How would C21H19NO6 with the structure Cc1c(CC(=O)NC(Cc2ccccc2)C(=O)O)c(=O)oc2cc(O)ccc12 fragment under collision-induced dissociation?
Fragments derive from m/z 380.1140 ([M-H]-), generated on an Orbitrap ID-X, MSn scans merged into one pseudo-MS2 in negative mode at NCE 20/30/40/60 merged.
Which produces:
Big peaks [> 30 %]: [135.0444; 147.0444; 164.0707; 187.0391; 189.0547; 215.0337]
Mid-size peaks [5–30 %]: [41.0030; 65.0393; 72.0087; 82.0294; 91.0549; 103.0549; 115.0549; 117.0341; 143.0496; 145.0289; 159.0444; 200.0704; 336.1220; 380.1115]
